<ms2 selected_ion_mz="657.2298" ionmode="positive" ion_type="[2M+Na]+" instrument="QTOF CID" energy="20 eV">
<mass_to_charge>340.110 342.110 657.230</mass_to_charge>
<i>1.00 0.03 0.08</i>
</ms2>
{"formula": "C16H19N3O2S"}
